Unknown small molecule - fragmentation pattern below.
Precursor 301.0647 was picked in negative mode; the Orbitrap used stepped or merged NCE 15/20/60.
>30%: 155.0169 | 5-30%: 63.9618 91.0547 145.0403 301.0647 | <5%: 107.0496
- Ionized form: [M-H]-
- Monoisotopic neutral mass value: 302.0725
- Precursor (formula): C15H13N2O3S-
- Interpret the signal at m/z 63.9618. O2S-
- Loss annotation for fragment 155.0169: C8H6N2O
- Based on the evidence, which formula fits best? C15H14N2O3S
- Output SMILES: Cc1ccc(S(=O)(=O)N2C(=O)CNc3ccccc32)cc1
